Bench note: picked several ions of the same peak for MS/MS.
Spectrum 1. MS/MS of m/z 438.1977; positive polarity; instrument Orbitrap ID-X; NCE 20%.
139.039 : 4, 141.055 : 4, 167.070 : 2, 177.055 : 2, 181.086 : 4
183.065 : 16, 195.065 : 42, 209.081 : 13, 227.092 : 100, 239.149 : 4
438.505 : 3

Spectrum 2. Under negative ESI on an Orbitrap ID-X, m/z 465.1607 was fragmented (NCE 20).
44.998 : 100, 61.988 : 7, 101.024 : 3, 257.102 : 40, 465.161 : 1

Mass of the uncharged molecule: 420.1639 from 438.1977 as [M+NH4]+; 420.1625 from 465.1607 as [M+HCOO]-.
formula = C18H28O11
fragments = from the [M+HCOO]- precursor, 257.102 C12H17O6-; 101.024 C4H5O3-; 44.998 CHO2-
smiles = C1C(OC)OC(C)C2C(OC3OC(CO)C(O)C(O)C3O)OC=C(C(=O)OC)C12
